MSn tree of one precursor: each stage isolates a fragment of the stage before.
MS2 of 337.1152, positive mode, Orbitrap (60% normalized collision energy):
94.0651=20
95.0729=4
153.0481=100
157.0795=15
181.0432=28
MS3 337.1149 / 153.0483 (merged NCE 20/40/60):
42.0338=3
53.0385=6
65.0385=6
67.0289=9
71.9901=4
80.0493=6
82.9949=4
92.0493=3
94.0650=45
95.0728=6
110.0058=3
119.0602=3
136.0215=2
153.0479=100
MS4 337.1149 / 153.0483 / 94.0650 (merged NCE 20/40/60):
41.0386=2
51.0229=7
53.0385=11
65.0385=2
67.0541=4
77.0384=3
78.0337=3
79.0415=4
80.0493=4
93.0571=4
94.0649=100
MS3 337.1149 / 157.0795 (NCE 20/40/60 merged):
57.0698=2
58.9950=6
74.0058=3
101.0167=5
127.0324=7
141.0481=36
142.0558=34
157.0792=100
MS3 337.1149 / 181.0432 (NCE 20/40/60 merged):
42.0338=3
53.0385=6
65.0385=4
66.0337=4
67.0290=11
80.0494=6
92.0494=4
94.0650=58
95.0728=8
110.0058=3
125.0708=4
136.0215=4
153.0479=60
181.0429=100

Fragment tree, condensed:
C15H21N4OS2+, minus C8H12N2OS gives C7H9N2S+, minus CHNS gives C6H8N+
C15H21N4OS2+, minus C8H8N2OS gives C7H13N2S+
C15H21N4OS2+, minus C7H12N2S gives C8H9N2OS+
Fragmented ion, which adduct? [M+H]+. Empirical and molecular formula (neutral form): C15H20N4OS2. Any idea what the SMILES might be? Cc1cc(C)nc(SCC(=O)Nc2nc(C(C)(C)C)cs2)n1.
